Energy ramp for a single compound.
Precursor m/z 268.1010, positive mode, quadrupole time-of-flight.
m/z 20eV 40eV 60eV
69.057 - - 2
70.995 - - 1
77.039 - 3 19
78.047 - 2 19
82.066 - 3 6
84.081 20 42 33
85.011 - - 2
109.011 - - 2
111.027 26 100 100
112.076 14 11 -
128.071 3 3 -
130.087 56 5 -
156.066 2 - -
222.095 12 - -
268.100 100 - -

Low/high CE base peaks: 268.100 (C13H18NO3S+) / 111.027 (C6H7S+).
adduct: [M+H]+
formula: C13H17NO3S
smiles: Cc1ccc(CC(=O)N2CCC(C)(C(=O)O)C2)s1
name: 3-methyl-1-[2-(5-methylthiophen-2-yl)acetyl]pyrrolidine-3-carboxylic acid
